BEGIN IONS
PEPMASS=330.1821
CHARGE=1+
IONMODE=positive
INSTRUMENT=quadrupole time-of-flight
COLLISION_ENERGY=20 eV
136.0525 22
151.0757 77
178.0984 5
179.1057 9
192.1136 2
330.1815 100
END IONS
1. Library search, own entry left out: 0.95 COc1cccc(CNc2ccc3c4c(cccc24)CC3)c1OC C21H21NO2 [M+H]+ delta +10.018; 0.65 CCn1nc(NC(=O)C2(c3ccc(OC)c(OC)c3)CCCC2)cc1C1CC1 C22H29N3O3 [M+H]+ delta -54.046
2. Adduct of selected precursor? [M+H]+
3. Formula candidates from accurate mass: C15H24FN3O4 (-0.8 ppm), C9H25FN7O3P (+2.3 ppm), C18H23N3O3 (+2.7 ppm), C12H24N7O2P (+5.8 ppm); 35 CHNOPSFCl formulas within 10 ppm
4. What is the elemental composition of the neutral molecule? C18H23N3O3
5. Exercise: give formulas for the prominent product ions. 178.0984 C9H12N3O+; 151.0757 C9H11O2+
6. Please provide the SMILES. COc1cccc(CNc2ccc(N3CCOCC3)cn2)c1OC
